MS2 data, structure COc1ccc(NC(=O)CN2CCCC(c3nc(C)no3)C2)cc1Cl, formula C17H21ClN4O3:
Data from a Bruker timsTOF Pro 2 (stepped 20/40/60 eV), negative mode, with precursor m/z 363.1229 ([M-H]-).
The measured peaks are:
strong (>30%): 167.9862 [C7H3ClNO2-] 213.0439 [C9H10ClN2O2-] 363.1229 [C17H20ClN4O3-]
medium (5-30%): 198.0205 348.0989 [C16H17ClN4O3-]
weak (<5%): 132.0092 [C7H2NO2-] 140.9983
Ion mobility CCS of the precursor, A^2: 195.5
